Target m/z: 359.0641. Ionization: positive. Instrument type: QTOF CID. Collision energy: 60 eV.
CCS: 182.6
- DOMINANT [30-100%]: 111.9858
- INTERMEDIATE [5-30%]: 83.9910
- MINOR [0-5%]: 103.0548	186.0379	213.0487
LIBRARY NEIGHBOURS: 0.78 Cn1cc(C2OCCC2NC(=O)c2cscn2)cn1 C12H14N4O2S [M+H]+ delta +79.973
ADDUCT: [M+H]+
FORMULA: C16H14N4O2S2
PRECURSOR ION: C16H15N4O2S2+
GROUPS: amide, benzene ring, thiazole
SMILES: O=C(NCC(NC(=O)c1cscn1)c1ccccc1)c1cscn1
